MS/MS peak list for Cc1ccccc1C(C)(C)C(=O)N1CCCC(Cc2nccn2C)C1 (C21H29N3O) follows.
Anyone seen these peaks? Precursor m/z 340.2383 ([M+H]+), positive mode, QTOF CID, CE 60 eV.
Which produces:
s (above 30% of base peak) | 105.070
m (5-30%) | 180.150 [C10H18N3+] / 133.102 [C10H13+] / 121.077 [C7H9N2+] / 77.039 [C6H5+]
w (below 5%) | 163.124 [C10H15N2+] / 135.092 [C8H11N2+] / 103.055 / 95.061 [C5H7N2+] / 93.070 [C7H9+] / 91.055 [C7H7+] / 79.054 [C6H7+]
